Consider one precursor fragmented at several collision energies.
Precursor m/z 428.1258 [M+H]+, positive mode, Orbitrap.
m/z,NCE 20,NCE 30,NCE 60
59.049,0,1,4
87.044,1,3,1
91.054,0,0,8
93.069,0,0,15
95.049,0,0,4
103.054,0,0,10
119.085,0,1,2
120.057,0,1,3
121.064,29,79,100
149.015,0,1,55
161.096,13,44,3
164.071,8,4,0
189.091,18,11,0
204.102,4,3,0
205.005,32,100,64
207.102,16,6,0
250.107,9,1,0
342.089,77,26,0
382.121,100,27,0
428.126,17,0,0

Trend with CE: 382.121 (C22H21ClNO3+) dominant early, 121.064 (C8H9O+) dominant late.
1. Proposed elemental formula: C23H22ClNO5
2. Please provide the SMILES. CC(C)(Oc1ccc(CCNC(=O)c2ccc(-c3ccc(Cl)cc3)o2)cc1)C(=O)O
